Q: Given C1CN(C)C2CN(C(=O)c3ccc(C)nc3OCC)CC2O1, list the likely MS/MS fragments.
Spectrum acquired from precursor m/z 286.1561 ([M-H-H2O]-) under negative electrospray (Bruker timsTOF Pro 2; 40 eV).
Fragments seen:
162.056 (999, C9H8NO2-), 176.072 (376, C10H10NO2-), 149.084 (158), 148.077 (156, C9H10NO-), 150.092 (143), 134.061 (119, C8H8NO-), 135.069 (98, C8H9NO-), 107.061 (72, C6H7N2-)
CCS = 167.3
